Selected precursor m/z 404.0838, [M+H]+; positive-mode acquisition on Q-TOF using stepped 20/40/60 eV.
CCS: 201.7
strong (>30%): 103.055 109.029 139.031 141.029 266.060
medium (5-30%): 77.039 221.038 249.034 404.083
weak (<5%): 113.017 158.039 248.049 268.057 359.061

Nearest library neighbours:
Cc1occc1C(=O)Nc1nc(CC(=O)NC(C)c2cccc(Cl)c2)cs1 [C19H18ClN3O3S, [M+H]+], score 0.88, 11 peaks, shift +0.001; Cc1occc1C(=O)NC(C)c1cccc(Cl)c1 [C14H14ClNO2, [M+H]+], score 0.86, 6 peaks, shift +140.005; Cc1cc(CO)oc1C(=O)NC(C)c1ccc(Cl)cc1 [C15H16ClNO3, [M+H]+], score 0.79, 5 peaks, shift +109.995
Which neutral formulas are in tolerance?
C19H18ClN3O3S (+1.9 ppm), C18H18N3O4PS (+2.4 ppm), C22H14FN3O2S (-6.3 ppm), C16H13F4N3O5 (-6.5 ppm); 203 CHNOPSFCl formulas within 10 ppm
MolecularFormula:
C19H18ClN3O3S
Q: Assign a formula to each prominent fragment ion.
139.031 C8H8Cl+; 109.029 C6H5O2+; 103.055 C8H7+
What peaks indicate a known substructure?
77.039 = phenyl
Predicted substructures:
amide; benzene ring; furan; thiazole; aryl chloride
Structure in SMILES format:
Cc1occc1C(=O)Nc1nc(CC(=O)NC(C)c2ccc(Cl)cc2)cs1
Title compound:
N-[4-({[1-(4-chlorophenyl)ethyl]carbamoyl}methyl)-1,3-thiazol-2-yl]-2-methylfuran-3-carboxamide
